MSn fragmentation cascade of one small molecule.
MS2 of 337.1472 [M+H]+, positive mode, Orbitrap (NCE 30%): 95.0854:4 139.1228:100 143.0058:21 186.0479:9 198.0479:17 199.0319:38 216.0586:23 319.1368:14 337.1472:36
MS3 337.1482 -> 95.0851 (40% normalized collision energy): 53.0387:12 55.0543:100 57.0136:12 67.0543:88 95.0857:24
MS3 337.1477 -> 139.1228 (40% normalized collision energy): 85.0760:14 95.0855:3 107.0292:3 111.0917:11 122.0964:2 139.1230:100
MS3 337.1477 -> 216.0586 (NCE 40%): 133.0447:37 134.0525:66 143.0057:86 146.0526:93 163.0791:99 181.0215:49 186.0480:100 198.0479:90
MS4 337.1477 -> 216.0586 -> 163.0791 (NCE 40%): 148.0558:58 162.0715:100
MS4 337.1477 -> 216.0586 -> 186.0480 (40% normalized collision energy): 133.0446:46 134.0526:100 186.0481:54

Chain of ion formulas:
C18H23ClFN2O+ -(C11H12ClFN2O)-> C7H11+
C18H23ClFN2O+ -(C10H8ClFO)-> C8H15N2+
C18H23ClFN2O+ -(C8H11N)-> C10H12ClFNO+ -(ClH2O)-> C10H10FN+
C18H23ClFN2O+ -(C8H11N)-> C10H12ClFNO+ -(CH2O)-> C9H10ClFN+
Identify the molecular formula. C18H22ClFN2O. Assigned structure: N#CC1(C)CCC(NC2CCOC2c2ccc(Cl)c(F)c2)CC1.
